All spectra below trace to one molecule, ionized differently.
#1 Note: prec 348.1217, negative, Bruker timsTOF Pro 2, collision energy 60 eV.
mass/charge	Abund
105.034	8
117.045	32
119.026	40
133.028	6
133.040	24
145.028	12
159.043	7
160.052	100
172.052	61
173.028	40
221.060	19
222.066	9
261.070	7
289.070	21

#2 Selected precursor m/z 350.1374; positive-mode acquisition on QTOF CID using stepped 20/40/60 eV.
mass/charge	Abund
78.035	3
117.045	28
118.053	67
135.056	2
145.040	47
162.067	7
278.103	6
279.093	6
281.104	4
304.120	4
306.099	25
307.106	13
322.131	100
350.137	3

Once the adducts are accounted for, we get 349.1290 from 348.1217 as [M-H]-, 349.1301 from 350.1374 as [M+H]+.
Elemental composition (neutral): C17H15N7O2. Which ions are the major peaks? from the [M+H]+ precursor, 162.067 C8H8N3O+; 145.040 C8H5N2O+; 118.053 C7H6N2+; 117.045 C7H5N2+. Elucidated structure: COc1ccc(NC(=O)c2ccc3nccn3c2)cc1-n1nnnc1C.
